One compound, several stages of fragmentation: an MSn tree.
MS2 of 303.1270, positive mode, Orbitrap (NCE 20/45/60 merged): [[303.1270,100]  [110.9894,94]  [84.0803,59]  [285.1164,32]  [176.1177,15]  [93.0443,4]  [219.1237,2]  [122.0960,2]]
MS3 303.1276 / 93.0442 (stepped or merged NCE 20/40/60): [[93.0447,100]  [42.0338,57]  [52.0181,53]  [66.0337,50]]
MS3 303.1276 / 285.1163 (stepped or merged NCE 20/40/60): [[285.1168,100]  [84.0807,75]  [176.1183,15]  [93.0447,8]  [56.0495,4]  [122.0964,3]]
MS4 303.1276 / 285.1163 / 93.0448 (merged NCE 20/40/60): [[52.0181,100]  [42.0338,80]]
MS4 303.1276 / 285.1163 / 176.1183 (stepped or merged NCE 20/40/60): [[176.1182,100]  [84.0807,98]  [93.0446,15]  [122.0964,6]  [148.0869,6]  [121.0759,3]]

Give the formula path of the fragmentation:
C15H19N4OS+, minus C10H14N2OS gives C5H5N2+
C15H19N4OS+, minus H2O gives C15H17N4S+, minus C10H12N2S gives C5H5N2+
C15H19N4OS+, minus H2O gives C15H17N4S+, minus C5H3NS gives C10H14N3+
adduct	[M+H]+
formula	C15H18N4OS
smiles	O=C(NCc1nccc(N2CCCCC2)n1)c1cccs1
